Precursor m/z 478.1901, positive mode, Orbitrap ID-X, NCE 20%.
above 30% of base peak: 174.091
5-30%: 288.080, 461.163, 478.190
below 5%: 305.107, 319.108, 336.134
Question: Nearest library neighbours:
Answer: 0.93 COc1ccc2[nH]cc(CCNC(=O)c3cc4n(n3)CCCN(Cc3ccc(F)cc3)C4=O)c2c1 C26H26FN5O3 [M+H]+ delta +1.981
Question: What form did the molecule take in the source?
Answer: [M+H]+
Question: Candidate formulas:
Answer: C18H21F6N9 (+0.9 ppm), C25H27N5O3S (-1.3 ppm), C14H32FN7O6S2 (-2.4 ppm); 118 CHNOPSFCl formulas within 5 ppm
Question: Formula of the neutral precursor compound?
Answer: C25H27N5O3S
Question: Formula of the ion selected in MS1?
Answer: C25H28N5O3S+
Question: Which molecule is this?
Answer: N-(3-{[2-(5-METHOXY-1H-INDOL-3-YL)ETHYL]CARBAMOYL}PHENYL)-5-(2-METHYLPROPYL)-1,3,4-THIADIAZOLE-2-CARBOXAMIDE
Question: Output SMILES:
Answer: COc1ccc2[nH]cc(CCNC(=O)c3cccc(NC(=O)c4nnc(CC(C)C)s4)c3)c2c1
